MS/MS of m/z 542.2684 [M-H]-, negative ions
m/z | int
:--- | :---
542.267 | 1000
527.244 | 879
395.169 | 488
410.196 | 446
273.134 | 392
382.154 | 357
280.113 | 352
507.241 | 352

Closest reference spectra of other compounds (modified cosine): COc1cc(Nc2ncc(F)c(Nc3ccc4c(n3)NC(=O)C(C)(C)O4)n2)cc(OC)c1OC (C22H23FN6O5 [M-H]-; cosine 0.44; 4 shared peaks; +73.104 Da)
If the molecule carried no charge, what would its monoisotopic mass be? 543.2769
Formula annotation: C27H35F2N7O3
Give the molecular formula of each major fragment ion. 527.244 C26H31F2N7O3-
Neutral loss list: CH3 (a methyl radical) to 527.244
How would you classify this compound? Pyrimidodiazepines
Structure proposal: COc1cc(C(=O)NC2CCN(C)CC2)ccc1Nc1ncc2c(n1)N(C1CCCC1)CC(F)(F)C(=O)N2C
Which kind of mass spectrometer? Orbitrap ID-X
Which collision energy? NCE 45%
